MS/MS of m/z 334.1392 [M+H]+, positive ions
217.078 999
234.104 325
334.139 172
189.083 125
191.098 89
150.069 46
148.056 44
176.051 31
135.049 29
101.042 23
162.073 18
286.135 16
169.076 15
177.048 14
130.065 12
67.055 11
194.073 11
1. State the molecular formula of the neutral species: C17H20FN3OS
2. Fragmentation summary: 234.104 C12H13FN3O+; 217.078 C12H10FN2O+; 191.098 C11H12FN2+; 189.083 C11H10FN2+; 148.056 C9H7FN+
3. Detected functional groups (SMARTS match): amide, thioether, benzene ring, pyrazole, aryl fluoride
4. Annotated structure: Cc1cc(C)n(-c2ccc(C(=O)NC3CCSCC3)cc2F)n1
5. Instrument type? Bruker timsTOF Pro 2
6. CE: 40 eV
7. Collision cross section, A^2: 190.1
